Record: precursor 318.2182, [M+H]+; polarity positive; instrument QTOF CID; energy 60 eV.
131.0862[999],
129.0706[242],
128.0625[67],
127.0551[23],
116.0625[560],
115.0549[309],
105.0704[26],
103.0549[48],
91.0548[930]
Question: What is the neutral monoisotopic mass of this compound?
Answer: 317.2103
Question: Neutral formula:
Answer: C18H27N3O2
Question: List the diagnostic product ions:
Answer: 91.0548 = benzyl/tropylium
Question: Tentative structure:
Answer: CN(CC(N)=O)CC1CN(Cc2ccc3c(c2)CCC3)CCO1
Question: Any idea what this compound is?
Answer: 2-[({4-[(2,3-dihydro-1H-inden-5-yl)methyl]morpholin-2-yl}methyl)(methyl)amino]acetamide
